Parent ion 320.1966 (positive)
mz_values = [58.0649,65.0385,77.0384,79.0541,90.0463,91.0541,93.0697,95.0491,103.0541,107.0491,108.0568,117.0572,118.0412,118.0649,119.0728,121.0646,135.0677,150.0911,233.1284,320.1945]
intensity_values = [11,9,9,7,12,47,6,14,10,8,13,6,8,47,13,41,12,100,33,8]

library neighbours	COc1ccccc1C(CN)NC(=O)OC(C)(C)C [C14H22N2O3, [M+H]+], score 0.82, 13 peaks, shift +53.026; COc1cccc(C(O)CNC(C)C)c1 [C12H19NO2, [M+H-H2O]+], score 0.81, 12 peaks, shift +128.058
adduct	[M+H]+
formula	C17H25N3O3
fragments	233.1284 C13H17N2O2+, 150.0911 C9H12NO+, 121.0646 C8H9O+, 119.0728 C8H9N+, 118.0649 C8H8N+, 108.0568 C7H8O+, 95.0491 C6H7O+, 91.0541 C7H7+
groups	methoxy, tertiary amine, urea, benzene ring, morpholine
smiles	COc1ccccc1C(CNC(=O)NC1CC1)N1CCOCC1
instrument	Orbitrap ID-X, MSn scans merged into one pseudo-MS2
collision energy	merged NCE 20/30/40/60
